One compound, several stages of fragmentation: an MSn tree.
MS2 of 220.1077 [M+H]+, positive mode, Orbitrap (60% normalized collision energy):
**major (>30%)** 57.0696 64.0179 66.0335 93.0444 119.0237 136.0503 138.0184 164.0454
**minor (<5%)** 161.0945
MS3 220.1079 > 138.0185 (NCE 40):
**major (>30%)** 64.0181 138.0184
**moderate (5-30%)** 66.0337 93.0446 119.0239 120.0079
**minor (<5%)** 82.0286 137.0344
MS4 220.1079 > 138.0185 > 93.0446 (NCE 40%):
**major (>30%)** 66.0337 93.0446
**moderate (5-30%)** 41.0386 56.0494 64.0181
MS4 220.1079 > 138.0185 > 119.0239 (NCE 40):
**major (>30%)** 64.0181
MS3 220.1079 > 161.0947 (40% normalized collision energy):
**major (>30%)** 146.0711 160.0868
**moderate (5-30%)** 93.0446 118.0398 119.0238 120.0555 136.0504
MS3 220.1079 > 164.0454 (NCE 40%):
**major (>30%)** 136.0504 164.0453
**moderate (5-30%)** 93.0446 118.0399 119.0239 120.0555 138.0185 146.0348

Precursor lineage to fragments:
C11H14N3O2+ -(C2H3O2)-> C9H11N3+
C11H14N3O2+ -(C4H8)-> C7H6N3O2+
FORMULA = C11H13N3O2
SMILES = n1nc2ccc(C(=O)O)cn2c1C(C)(C)C
